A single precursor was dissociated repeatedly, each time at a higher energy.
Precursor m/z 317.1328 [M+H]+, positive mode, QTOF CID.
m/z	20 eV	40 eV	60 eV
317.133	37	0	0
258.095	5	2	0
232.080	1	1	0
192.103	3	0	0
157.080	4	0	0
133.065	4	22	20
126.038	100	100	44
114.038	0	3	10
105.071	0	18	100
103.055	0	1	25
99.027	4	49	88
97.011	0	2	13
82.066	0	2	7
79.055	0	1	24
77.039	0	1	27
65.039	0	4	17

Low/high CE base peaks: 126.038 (C6H8NS+) / 105.071 (C8H9+).
What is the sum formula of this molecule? C17H20N2O2S. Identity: N-[(5-ethyl-1,3-thiazol-2-yl)methyl]-N-methyl-3,4-dihydro-2H-1-benzopyran-2-carboxamide. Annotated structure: CCc1cnc(CN(C)C(=O)C2CCc3ccccc3O2)s1.
